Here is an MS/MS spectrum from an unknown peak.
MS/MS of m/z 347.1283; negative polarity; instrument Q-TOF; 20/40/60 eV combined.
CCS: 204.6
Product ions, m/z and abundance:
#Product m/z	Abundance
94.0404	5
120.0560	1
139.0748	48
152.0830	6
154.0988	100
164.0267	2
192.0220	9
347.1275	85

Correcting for [M-H]-, the parent compound comes out at 347.1283 + 1.0073 = 348.1356 Da.
Accurate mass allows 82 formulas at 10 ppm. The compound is C17H21ClN4O2 (+0.8 ppm, 9 rings plus double bonds).
Which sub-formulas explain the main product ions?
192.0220 C10H7ClNO-, loss of C7H13N3O
154.0988 C7H12N3O-, loss of C10H8ClNO
152.0830 C7H10N3O-, loss of C10H10ClNO
94.0404 C4H4N3-, loss of C13H16ClNO2
These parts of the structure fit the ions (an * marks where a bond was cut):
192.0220 *C(=O)N1CCc2cc(Cl)ccc2C1
154.0988 *Nc1cc(CCOC)nn1C
152.0830 *Nc1cc(CCOC)nn1C
94.0404 *Nc1cc(*)nn1C
Everything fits COCCc1cc(NC(=O)N2CCc3cc(Cl)ccc3C2)n(C)n1, a C17H21ClN4O2 molecule.
